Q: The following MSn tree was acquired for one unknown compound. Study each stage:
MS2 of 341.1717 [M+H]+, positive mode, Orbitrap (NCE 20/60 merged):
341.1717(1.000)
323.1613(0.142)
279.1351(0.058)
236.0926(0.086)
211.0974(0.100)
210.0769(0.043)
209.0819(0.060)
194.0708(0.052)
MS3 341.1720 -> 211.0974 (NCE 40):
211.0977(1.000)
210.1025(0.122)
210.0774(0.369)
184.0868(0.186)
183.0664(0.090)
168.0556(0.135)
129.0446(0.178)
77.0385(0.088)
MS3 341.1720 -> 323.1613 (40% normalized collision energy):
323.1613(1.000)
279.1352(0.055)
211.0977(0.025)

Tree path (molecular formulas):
C17H21N6O2+ -(H2O)-> C17H19N6O+
FORMULA: C17H20N6O2
SMILES: OCCNc1nc(N2CCOCC2)c2cnn(-c3ccccc3)c2n1
